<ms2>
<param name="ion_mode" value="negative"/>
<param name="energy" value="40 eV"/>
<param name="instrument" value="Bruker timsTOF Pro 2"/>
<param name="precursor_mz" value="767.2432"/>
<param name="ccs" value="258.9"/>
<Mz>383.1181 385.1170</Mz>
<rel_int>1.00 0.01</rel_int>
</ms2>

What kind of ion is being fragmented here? [2M-H]-. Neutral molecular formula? C19H20N4O3S.
